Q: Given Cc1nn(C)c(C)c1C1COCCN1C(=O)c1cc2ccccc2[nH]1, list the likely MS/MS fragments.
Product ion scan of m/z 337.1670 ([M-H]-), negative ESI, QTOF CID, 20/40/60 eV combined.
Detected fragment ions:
"Peak m/z","Rel. Int. [%]"
"116.050","100"
"160.040","47"
"337.168","46"
"136.063","5"
